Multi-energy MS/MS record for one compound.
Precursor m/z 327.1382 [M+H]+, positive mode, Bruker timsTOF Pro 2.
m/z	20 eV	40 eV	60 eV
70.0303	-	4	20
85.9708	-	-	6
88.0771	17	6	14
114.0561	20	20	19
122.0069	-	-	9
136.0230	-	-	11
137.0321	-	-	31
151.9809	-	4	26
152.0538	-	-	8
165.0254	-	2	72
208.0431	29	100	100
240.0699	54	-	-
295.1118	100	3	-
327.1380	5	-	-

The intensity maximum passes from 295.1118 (C14H19N2O3S+) at low energy to 208.0431 (C10H10NO2S+) at high energy.
FORMULA	C15H22N2O4S
SMILES	COC(=O)c1cc(C(C)(C)C)sc1NC(=O)N1CCOCC1
